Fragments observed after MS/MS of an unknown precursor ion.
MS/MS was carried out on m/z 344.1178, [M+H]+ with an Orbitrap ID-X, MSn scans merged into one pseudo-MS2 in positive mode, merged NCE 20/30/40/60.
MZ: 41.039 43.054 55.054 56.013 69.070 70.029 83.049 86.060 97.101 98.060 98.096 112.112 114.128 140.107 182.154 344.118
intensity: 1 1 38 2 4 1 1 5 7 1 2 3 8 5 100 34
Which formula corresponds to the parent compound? C17H23Cl2NO2
What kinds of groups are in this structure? amide; benzene ring; piperidine; aryl chloride
Identify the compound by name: 4-(2,4-dichlorophenoxy)-1-(3,5-dimethylpiperidin-1-yl)butan-1-one
Translate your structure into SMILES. CC1CC(C)CN(C(=O)CCCOc2ccc(Cl)cc2Cl)C1
